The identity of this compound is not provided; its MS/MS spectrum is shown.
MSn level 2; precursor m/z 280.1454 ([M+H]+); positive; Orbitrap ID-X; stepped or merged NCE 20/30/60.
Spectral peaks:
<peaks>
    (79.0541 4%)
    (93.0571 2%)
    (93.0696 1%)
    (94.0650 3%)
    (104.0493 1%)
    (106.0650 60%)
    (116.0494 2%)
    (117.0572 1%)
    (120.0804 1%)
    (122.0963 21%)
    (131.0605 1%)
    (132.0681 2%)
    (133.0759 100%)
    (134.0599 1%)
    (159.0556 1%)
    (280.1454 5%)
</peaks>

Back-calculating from [M+H]+, 280.1454 - 1.0073 yields a neutral mass of 279.1381 Da.
The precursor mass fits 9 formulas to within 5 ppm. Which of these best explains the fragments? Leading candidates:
C14H18FN3O2 -0.7 ppm, 100%
C17H17N3O +3.4 ppm, 100%
C7H15F2N9O +4.9 ppm, 99%
Coverage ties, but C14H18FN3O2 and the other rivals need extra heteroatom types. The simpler C17H17N3O is right (+3.4 ppm; RDBE 11).
Reading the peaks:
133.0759 C8H9N2+, loss of C9H9NO
122.0963 C8H12N+, loss of C9H6N2O
106.0650 C7H8N+, loss of C10H10N2O
94.0650 C6H8N+, loss of C11H10N2O
79.0541 C6H7+, loss of C11H11N3O
Fragment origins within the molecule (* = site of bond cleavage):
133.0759 *Nc1c[nH]c2ccccc12
122.0963 *Nc1ccc(CC)cc1
106.0650 *Cc1ccc(N*)cc1
94.0650 *Nc1ccc(*)cc1
It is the C17H17N3O compound drawn as CCc1ccc(NC(=O)Nc2c[nH]c3ccccc23)cc1.
